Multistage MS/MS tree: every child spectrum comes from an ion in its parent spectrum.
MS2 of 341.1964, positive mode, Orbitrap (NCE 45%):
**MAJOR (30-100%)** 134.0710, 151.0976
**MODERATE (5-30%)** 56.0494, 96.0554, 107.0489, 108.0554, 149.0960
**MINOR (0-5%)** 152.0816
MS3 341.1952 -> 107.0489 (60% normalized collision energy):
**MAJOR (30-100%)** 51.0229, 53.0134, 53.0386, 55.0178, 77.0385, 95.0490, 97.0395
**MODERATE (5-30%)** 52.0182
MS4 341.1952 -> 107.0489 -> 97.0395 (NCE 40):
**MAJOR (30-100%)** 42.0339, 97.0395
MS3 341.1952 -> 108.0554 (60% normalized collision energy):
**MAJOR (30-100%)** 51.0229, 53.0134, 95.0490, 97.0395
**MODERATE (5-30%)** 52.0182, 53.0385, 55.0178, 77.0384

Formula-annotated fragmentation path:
C19H25N4O2+ -(C12H18N4O)-> C7H7O+
C19H25N4O2+ -(C14H19NO2)-> C5H6N3+
Adduct: [M+H]+
Formula: C19H24N4O2
Smiles: c1cc(CCC(=O)N2CC(Nc3ncccn3)C2)ccc1OCCC
